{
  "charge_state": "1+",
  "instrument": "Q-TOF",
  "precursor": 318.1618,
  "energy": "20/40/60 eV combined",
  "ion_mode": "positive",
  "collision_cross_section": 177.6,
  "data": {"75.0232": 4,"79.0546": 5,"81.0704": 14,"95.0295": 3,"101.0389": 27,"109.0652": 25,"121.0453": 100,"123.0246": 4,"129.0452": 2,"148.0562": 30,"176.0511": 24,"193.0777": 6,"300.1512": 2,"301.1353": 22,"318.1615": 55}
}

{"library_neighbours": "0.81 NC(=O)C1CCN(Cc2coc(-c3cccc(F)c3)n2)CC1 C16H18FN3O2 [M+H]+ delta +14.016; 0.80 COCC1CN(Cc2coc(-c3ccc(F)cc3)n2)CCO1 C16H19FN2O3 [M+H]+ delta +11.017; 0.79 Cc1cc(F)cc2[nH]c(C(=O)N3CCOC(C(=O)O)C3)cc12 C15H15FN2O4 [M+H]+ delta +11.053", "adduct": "[M+H]+", "formula": "C17H20FN3O2", "fragments": "301.1353 C17H18FN2O2+, 193.0777 C10H10FN2O+, 176.0511 C10H7FNO+, 148.0562 C9H7FN+, 109.0652 C7H9O+, 81.0704 C6H9+, 79.0546 C6H7+, 75.0232 C6H3+", "neutral_losses": "H3N (ammonia) to 301.1353", "groups": "amide, secondary amine, benzene ring, aryl fluoride", "name": "2-({[2-(3-fluorophenyl)-1,3-oxazol-4-yl]methyl}amino)cyclohexane-1-carboxamide", "smiles": "c1ccc(-c2nc(CNC3CCCCC3C(N)=O)co2)cc1F"}
